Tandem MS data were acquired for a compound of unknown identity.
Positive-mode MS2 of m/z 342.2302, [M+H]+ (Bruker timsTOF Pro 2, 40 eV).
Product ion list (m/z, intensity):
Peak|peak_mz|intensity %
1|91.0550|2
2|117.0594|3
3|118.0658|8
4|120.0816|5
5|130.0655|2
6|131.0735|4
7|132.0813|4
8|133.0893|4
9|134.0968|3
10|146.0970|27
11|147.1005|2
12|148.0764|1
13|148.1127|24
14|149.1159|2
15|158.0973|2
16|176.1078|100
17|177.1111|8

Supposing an [M+H]+ ion, M works out to 342.2302 - 1.0073 = 341.2229 Da.
Filtering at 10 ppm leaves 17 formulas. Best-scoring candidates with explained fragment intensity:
C16H28FN5O2 +0.6 ppm, 92%
C17H32N3O2P -0.9 ppm, 92%
C11H29ClFN9 +3.2 ppm, 52%
C19H27N5O +4.0 ppm, 92%
C16H31N5OS -5.9 ppm, 90%
Parsimony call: C19H27N5O (+4.0 ppm, RDBE 9) beats C16H28FN5O2, which covers the fragments equally but needs more heteroatom kinds.
Observed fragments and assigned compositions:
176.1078 C11H14NO+, loss of C8H14N4
148.1127 C10H14N+, loss of C9H14N4O
146.0970 C10H12N+, loss of C9H16N4O
133.0893 C9H11N+, loss of C10H17N4O
131.0735 C9H9N+, loss of C10H19N4O
120.0816 C8H10N+, loss of C11H18N4O
118.0658 C8H8N+, loss of C11H20N4O
Each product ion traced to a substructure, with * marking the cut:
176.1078 *Cc1ccccc1N1CCOCC1
Pretty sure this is C1COCCN1c1ccccc1CNC1CCc2nc(CC)nn2C1 - formula checks out as C19H27N5O.
